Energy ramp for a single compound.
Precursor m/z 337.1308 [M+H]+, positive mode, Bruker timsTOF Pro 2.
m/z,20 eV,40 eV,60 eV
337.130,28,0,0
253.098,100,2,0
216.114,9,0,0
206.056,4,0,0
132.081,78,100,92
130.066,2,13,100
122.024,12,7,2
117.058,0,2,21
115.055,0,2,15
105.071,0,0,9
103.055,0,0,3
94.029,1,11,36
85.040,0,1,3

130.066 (C9H8N+) becomes the base peak at high energy, while 253.098 (C15H13N2O2+) holds that role at low energy.
Q: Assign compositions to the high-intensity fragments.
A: 253.098 C15H13N2O2+, 132.081 C9H10N+, 130.066 C9H8N+, 122.024 C6H4NO2+, 117.058 C8H7N+, 115.055 C9H7+, 94.029 C5H4NO+
Q: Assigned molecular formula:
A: C18H16N4O3
Q: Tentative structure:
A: Cc1nnc(C2Cc3ccccc3CN2C(=O)c2ncccc2O)o1
Q: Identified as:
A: 2-[3-(5-methyl-1,3,4-oxadiazol-2-yl)-1,2,3,4-tetrahydroisoquinoline-2-carbonyl]pyridin-3-ol
